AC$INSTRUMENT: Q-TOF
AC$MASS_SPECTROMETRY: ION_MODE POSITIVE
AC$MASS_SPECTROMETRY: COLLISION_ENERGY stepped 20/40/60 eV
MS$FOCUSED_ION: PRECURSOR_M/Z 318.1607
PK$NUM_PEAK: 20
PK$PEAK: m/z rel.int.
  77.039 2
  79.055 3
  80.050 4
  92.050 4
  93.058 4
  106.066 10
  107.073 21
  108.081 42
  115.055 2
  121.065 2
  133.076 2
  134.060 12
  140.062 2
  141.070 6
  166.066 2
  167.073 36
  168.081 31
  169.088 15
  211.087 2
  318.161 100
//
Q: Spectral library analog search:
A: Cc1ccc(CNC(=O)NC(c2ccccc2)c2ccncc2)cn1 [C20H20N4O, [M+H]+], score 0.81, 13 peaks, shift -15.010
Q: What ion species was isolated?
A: [M+H]+
Q: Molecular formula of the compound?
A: C20H19N3O
Q: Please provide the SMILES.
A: Cc1cnccc1CC(=O)NC(c1ccccc1)c1ccncc1
